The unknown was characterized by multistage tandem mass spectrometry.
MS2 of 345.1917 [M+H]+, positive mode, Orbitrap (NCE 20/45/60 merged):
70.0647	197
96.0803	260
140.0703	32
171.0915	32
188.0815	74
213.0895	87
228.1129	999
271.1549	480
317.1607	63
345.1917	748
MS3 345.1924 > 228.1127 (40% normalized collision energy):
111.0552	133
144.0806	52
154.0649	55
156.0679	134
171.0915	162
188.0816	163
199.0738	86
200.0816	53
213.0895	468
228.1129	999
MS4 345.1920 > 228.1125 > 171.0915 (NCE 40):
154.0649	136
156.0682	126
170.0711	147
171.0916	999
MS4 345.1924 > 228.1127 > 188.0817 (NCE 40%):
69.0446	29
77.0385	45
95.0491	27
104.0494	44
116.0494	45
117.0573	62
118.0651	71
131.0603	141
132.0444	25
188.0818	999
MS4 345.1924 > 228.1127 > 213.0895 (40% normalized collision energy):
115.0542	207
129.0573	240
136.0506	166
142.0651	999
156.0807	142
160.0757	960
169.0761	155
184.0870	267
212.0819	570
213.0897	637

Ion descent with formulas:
C18H25N4O3+ -(C5H11NO2)-> C13H14N3O+ -(C2H3NO)-> C11H11N2+
C18H25N4O3+ -(C5H11NO2)-> C13H14N3O+ -(C3H4)-> C10H10N3O+
C18H25N4O3+ -(C5H11NO2)-> C13H14N3O+ -(CH3)-> C12H11N3O+
1. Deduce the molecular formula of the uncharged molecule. C18H24N4O3
2. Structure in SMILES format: CCOC(=O)CN1CCC(c2nn(C)c(=O)n2-c2ccccc2)CC1
